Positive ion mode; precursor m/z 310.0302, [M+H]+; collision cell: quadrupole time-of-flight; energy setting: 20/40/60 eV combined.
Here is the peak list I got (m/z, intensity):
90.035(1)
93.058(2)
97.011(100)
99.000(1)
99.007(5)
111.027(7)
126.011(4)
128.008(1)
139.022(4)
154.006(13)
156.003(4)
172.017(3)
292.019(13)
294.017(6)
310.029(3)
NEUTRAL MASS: 309.0226
PRECURSOR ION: C14H13ClNO3S+
FRAGMENTS: 292.019 C14H11ClNO2S+; 172.017 C7H7ClNO2+; 154.006 C7H5ClNO+; 139.022 C7H7OS+; 126.011 C6H5ClN+; 111.027 C6H7S+; 97.011 C5H5S+
NEUTRAL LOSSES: H2O (water) to 292.019
FORMULA: C14H12ClNO3S
RDBE: 9
GROUPS: carboxylic acid; amide; benzene ring; thiophene; aryl chloride
SMILES: O=C(CCc1cccs1)Nc1ccc(Cl)c(C(=O)O)c1
